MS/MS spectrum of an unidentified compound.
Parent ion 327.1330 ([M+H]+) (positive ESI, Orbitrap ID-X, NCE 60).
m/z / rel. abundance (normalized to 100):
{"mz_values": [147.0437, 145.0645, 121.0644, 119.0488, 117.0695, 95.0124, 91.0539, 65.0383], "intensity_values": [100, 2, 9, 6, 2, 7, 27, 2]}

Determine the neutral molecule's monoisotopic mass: 326.1267. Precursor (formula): C18H19N2O4+. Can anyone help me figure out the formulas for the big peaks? 147.0437 C9H7O2+, 121.0644 C8H9O+, 119.0488 C8H7O+, 91.0539 C7H7+. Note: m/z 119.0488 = C8H7O+. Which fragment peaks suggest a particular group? 121.0644 = methoxybenzyl; 91.0539 = benzyl/tropylium. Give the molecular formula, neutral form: C18H18N2O4. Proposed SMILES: COc1ccc(CNC(=O)NCc2ccc(-c3ccco3)o2)cc1.
